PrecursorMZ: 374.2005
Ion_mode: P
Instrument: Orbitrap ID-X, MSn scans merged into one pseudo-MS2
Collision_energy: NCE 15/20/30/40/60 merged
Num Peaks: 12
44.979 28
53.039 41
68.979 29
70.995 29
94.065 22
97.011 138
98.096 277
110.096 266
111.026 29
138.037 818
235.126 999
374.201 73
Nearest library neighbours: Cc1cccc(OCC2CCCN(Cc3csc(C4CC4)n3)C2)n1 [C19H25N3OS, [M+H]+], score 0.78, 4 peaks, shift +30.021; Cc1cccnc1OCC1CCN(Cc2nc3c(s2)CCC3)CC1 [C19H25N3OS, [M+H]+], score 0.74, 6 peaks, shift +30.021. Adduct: [M+H]+. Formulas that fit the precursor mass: C11H31N7O3S2 (+0.7 ppm), C19H27N5OS (-1.1 ppm), C11H29ClFN9S (-1.9 ppm), C18H31NO5S (+2.5 ppm), C10H26F2N9O2P (+4.6 ppm); 27 CHNOPSFCl formulas within 5 ppm. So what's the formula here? C19H27N5OS. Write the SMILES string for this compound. COc1nccnc1N(C)CC1CCN(Cc2nc3c(s2)CCC3)CC1.
